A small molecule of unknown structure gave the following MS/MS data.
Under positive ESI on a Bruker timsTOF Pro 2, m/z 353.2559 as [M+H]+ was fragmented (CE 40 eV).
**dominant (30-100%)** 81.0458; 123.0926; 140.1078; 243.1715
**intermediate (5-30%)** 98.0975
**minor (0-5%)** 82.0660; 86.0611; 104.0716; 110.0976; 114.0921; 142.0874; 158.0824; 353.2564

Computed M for [M+H]+: 353.2559 - 1.0073 = 352.2486
Mass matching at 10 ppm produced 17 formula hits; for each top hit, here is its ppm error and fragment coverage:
C18H32N4O3 +3.4 ppm, 100%
C12H33N8O2P +6.3 ppm, 100%
C13H30F2N8O -6.9 ppm, 86%
C11H29FN10O2 +7.7 ppm, 87%
C23H32N2O -8.1 ppm, 99%
Fragment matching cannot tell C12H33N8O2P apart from C18H32N4O3; the correct formula is C18H32N4O3 (+3.4 ppm, RDBE 5).
Reading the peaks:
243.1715 C12H23N2O3+, loss of C6H10N2
140.1078 C8H14NO+, loss of C10H19N3O2
123.0926 C7H11N2+, loss of C11H22N2O3
98.0975 C6H12N+, loss of C12H21N3O3
86.0611 C4H8NO+, loss of C14H25N3O2
81.0458 C4H5N2+, loss of C14H28N2O3
Formula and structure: C18H32N4O3; CC(C)n1ccnc1CN1CC(COCC(=O)N(C)C)OC(C)(C)C1
Caveat: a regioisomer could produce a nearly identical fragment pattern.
